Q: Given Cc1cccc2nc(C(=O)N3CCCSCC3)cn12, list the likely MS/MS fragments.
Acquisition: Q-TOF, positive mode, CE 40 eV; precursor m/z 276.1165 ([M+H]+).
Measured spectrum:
159.0561,999 "C9H7N2O+"
131.0608,299 "C8H7N2+"
104.0501,63
177.0665,33
CCS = 164.2
